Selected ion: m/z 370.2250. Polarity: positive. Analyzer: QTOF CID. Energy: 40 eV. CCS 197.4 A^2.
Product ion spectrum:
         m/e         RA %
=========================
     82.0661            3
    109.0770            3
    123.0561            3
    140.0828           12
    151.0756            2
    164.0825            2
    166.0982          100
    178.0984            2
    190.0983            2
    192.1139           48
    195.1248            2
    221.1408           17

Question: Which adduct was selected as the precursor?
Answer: [M+H]+
Question: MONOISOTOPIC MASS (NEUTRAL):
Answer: 369.2165
Question: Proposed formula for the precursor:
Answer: C20H28N5O2+
Question: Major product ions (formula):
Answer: 221.1408 C11H17N4O+; 192.1139 C10H14N3O+; 166.0982 C8H12N3O+
Question: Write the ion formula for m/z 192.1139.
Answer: C10H14N3O+
Question: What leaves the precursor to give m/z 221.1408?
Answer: C9H11NO
Question: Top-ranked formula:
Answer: C20H27N5O2
Question: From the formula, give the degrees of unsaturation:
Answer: 10
Question: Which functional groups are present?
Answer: amide, methoxy, tertiary amine, benzene ring, piperazine, pyrimidine
Question: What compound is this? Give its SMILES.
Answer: CCc1ccccc1NC(=O)CN1CCN(c2nc(C)cc(OC)n2)CC1
